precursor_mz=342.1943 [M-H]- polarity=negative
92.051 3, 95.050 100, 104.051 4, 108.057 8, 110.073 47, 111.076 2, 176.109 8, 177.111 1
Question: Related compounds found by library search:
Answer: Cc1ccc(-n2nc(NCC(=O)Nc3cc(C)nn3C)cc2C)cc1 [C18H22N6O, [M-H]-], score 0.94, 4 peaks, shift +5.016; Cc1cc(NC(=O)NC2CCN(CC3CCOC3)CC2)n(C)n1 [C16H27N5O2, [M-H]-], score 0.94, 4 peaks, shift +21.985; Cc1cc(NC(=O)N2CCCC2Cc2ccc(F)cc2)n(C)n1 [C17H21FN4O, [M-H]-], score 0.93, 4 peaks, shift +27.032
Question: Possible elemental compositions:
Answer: C15H26FN5O3 (-1.1 ppm), C18H25N5O2 (+2.2 ppm), C12H27F2N5O4 (-4.5 ppm); 28 CHNOPSFCl formulas within 10 ppm
Question: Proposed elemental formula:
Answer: C18H25N5O2
Question: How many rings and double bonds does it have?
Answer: 9
Question: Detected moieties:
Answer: amide; aniline nitrogen; benzene ring; pyrazole
Question: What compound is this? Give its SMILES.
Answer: c1cc(NCC(=O)Nc2cc(C)nn2C)ccc1C(=O)NC(C)(C)C
Question: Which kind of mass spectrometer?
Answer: Bruker timsTOF Pro 2
Question: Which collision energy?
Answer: 60 eV
Question: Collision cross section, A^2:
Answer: 202.9
